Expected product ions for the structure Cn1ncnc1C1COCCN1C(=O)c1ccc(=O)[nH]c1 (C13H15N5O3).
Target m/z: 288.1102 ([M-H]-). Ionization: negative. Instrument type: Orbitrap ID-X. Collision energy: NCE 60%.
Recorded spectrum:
94.030 100 C5H4NO-
93.022 37 C5H3NO-
55.030 31
133.041 27 C7H5N2O-
82.041 20 C3H4N3-
122.025 15 C6H4NO2-
41.998 15 CNO-
119.025 14 C6H3N2O-
